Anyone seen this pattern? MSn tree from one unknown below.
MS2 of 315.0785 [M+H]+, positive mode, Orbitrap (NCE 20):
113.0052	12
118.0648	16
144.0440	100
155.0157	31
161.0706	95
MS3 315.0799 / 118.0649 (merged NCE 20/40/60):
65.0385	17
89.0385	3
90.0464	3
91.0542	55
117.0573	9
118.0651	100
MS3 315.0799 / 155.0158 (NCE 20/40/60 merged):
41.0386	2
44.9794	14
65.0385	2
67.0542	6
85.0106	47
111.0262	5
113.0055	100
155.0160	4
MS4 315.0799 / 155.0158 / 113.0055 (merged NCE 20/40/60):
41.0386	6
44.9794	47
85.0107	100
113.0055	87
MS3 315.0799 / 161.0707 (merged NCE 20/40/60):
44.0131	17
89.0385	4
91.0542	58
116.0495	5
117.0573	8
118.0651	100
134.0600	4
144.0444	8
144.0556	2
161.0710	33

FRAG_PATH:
C16H15N2O3S+, minus C8H7NO3S gives C8H8N+
C16H15N2O3S+, minus C9H8N2O gives C7H7O2S+, minus C2H2O gives C5H5OS+
C16H15N2O3S+, minus C7H6O2S gives C9H9N2O+
- What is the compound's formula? C16H14N2O3S
- Predicted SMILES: c1(C(=O)NC(CC(=O)O)c2cccs2)ccc2cc[nH]c2c1
